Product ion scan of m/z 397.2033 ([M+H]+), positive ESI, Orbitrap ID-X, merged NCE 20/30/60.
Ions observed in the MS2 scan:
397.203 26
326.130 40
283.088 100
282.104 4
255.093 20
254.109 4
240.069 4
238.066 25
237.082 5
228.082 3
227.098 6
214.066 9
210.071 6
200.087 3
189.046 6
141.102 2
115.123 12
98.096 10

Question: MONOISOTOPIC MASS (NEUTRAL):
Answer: 396.1962
Question: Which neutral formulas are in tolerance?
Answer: C22H25FN4O2 (-0.3 ppm), C16H33ClN4O3S (-0.4 ppm), C24H29ClN2O (-2.1 ppm), C14H32N6O3S2 (-4.3 ppm); 40 CHNOPSFCl formulas within 5 ppm
Question: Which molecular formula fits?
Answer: C22H25FN4O2
Question: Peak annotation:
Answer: 326.130 C18H17FN3O2+, 283.088 C16H12FN2O2+, 255.093 C15H12FN2O+, 238.066 C15H9FNO+, 227.098 C14H12FN2+, 210.071 C14H9FN+, 115.123 C6H15N2+, 98.096 C6H12N+
Question: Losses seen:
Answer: C4H9N (pyrrolidine) to 326.130
Question: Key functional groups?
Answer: amide, lactam, tertiary amine, benzene ring, pyrrolidine, aryl fluoride
Question: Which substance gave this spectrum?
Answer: Toceranib
Question: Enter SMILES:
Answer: Cc1[nH]c(C=C2C(=O)Nc3ccc(F)cc32)c(C)c1C(=O)NCCN1CCCC1
